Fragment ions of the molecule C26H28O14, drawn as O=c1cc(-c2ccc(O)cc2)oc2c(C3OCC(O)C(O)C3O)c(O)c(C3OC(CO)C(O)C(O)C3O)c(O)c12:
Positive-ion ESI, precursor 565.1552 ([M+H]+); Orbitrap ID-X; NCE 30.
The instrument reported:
(295.061,13), (307.061,13), (325.071,36), (337.071,22), (349.071,22), (355.081,17), (361.071,11), (379.082,64), (391.082,64), (409.092,100)
(421.092,7), (427.103,50), (433.092,13), (445.094,6), (463.103,8), (475.104,8), (481.112,13), (493.112,9), (511.123,16)
